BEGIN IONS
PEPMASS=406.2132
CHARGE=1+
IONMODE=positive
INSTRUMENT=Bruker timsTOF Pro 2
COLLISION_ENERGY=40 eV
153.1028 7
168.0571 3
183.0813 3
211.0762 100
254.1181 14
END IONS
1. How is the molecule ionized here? [M+H]+
2. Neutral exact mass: 405.2052
3. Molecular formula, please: C24H27N3O3
4. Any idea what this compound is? 4-{6-methoxy-[1,1'-biphenyl]-3-carbonyl}-3-(1,3,5-trimethyl-1H-pyrazol-4-yl)morpholine
5. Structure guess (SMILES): COc1ccc(C(=O)N2CCOCC2c2c(C)nn(C)c2C)cc1-c1ccccc1
